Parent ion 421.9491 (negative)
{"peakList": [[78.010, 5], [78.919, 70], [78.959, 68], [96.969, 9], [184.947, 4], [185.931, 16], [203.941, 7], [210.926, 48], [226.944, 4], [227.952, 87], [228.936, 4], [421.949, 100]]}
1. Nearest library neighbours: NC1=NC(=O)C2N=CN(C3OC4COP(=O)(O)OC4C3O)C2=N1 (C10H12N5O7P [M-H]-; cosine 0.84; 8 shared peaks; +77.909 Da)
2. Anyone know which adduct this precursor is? [M-H]-
3. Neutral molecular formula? C10H11BrN5O7P
4. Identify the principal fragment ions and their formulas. 227.952 C5H3BrN5O-; 210.926 C5BrN4O-; 184.947 C4H2BrN4-; 96.969 H2O4P-; 78.959 O3P-; 78.919 Br-
5. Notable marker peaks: 96.969 = dihydrogen phosphate, 78.959 = metaphosphate, 78.919 = bromide
6. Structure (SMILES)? Nc1nc(=O)c2nc(Br)n(C3OC4COP(=O)(O)OC4C3O)c2[nH]1
7. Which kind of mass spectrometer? Orbitrap ID-X, MSn scans merged into one pseudo-MS2
8. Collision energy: stepped or merged NCE 20/40/45/60
